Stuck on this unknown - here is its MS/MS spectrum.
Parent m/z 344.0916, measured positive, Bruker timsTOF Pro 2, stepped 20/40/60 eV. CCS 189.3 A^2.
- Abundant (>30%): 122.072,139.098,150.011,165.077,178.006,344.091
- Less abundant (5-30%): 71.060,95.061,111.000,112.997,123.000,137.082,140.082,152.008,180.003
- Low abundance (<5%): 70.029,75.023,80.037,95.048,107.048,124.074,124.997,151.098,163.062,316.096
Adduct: [M+H]+
Formula: C16H14ClN5O2
Rdbe: 12
Smiles: CN(C)c1nccc(NC(=O)c2cc(-c3cccc(Cl)c3)no2)n1
